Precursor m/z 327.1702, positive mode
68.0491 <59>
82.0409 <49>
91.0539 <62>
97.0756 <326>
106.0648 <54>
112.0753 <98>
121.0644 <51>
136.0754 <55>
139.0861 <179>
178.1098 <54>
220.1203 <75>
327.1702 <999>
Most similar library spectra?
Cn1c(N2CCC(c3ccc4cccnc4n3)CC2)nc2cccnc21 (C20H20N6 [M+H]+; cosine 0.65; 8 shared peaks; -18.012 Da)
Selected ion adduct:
[M+H-H2O]+
Q: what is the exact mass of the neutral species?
344.1736
Top-ranked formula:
C19H24N2O4
Suggested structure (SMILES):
Cc1ccccc1OCC(=O)N1CCN(CC(O)c2ccco2)CC1
MS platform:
Orbitrap ID-X
CE:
NCE 20/30/60 merged
